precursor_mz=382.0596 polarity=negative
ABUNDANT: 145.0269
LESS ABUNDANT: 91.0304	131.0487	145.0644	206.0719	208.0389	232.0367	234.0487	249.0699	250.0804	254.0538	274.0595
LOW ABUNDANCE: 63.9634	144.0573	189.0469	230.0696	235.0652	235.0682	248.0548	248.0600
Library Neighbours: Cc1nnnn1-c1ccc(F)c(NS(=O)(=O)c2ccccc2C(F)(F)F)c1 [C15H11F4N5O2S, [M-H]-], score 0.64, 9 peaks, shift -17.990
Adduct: [M-H]-
Candidate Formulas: C15H12F3N5O2S (+1.3 ppm), C13H19Cl2F4NO3 (-2.4 ppm), C11H12F3N5O7 (-5.2 ppm), C9H21Cl2FN5O4P (-6.1 ppm), C20H12ClF2N3O (+8.3 ppm); 166 CHNOPSFCl formulas within 10 ppm
Formula: C15H12F3N5O2S
Fragments: 145.0269 C7H4F3-
Smiles: c1(NS(=O)(=O)c2ccccc2C(F)(F)F)cccc(-n2nnnc2C)c1
Name: N-[3-(5-methyl-1H-1,2,3,4-tetrazol-1-yl)phenyl]-2-(trifluoromethyl)benzene-1-sulfonamide
Instrument: Bruker timsTOF Pro 2
Collision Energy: 60 eV
Ccs: 175.9
